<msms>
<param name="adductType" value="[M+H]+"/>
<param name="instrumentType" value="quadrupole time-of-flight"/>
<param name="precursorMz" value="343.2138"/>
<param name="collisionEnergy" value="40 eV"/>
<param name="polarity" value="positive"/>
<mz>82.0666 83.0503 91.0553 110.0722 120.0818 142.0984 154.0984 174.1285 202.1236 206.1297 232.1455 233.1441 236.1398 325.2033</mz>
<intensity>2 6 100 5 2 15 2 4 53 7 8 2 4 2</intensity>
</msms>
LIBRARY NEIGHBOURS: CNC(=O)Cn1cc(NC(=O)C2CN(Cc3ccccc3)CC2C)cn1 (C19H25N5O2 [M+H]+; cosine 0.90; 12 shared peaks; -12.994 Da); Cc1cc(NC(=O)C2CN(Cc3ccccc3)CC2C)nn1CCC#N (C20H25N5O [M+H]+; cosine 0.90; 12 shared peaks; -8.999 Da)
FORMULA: C19H26N4O2
FRAGMENTS: 206.1297 C11H16N3O+; 202.1236 C13H16NO+; 142.0984 C6H12N3O+; 91.0553 C7H7+; 83.0503 C5H7O+
DIAGNOSTIC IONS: 91.0553 = benzyl/tropylium
RDBE: 9
NAME: (3S,4S)-1-benzyl-N-[1-(2-methoxyethyl)-1H-pyrazol-3-yl]-4-methylpyrrolidine-3-carboxamide
SMILES: COCCn1ccc(NC(=O)C2CN(Cc3ccccc3)CC2C)n1
